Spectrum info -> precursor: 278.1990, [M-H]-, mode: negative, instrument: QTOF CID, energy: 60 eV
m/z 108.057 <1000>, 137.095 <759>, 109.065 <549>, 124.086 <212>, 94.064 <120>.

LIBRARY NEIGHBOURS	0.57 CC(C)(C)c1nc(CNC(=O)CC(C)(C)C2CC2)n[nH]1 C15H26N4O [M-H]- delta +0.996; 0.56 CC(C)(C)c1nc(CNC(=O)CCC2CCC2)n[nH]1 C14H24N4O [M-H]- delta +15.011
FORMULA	C14H25N5O
SMILES	CC1CCCN(C(=O)NCc2n[nH]c(C(C)(C)C)n2)C1
